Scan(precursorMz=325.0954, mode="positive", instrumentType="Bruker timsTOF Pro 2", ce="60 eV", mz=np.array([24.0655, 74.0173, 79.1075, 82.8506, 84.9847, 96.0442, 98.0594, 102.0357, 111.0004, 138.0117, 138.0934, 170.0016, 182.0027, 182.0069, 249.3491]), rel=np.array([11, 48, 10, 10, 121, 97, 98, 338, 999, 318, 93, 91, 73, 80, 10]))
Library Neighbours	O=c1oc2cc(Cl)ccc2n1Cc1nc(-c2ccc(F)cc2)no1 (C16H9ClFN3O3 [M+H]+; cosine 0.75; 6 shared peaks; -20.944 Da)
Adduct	[M+H]+
Neutral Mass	324.0877
Formula	C15H17ClN2O4
Precursor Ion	C15H18ClN2O4+
Smiles	O=C(CCn1c(=O)oc2cc(Cl)ccc21)N(CCO)C1CC1
